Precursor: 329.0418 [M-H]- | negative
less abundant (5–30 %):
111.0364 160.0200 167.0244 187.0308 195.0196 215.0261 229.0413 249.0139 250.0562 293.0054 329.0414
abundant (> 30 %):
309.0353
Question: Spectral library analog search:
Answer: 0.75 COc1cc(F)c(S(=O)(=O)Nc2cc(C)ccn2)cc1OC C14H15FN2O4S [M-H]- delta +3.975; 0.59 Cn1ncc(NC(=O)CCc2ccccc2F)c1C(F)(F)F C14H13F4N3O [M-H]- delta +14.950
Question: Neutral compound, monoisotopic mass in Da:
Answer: 330.0486
Question: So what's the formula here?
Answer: C13H12F2N2O4S
Question: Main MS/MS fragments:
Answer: 309.0353 C13H10FN2O4S-; 293.0054 C12H6FN2O4S-; 249.0139 C11H6FN2O2S-
Question: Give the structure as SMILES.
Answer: COc1cc(F)c(S(=O)(=O)Nc2ccc(F)cn2)cc1OC
Question: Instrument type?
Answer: Bruker timsTOF Pro 2
Question: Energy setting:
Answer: stepped 20/40/60 eV
Question: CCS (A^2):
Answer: 243.4
